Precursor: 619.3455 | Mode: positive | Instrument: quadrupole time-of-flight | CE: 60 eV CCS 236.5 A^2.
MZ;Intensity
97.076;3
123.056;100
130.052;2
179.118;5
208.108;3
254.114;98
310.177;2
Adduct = [2M+H]+
Formula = C15H23N3O4
Groups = carboxylic acid; amide; morpholine; pyrazole
Smiles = CCc1c(C(=O)N2CCOC(C(=O)O)C2)cnn1C(C)(C)C
